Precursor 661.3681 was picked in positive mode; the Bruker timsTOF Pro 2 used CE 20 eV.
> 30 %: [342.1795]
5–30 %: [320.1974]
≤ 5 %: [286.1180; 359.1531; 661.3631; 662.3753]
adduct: [2M+Na]+
neutral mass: 319.1896
formula: C17H25N3O3
fragments: 342.1795 C17H25N3NaO3+, 286.1180 C15H16N3O3+
smiles: CC(C)(C(=O)NC1CCCn2nc(C(=O)O)cc21)C1CCCC1
